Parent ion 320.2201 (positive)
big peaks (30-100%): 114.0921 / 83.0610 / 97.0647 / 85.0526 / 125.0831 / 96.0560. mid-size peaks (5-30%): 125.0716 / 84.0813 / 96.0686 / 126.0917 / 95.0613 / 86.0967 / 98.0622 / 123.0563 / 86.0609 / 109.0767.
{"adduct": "[M+H]+", "formula": "C15H25N7O", "fragments": "125.0831 C5H9N4+, 114.0921 C6H12NO+, 97.0647 C6H9O+, 96.0560 C4H6N3+, 83.0610 C4H7N2+", "rdbe": "7", "groups": "secondary amine, tertiary amine, morpholine, imidazole", "smiles": "CCN1CCOC(CNCc2cnnn2C)C1c1cncn1C", "instrument": "Bruker timsTOF Pro 2", "collision_energy": "60 eV", "ccs": "169.1"}
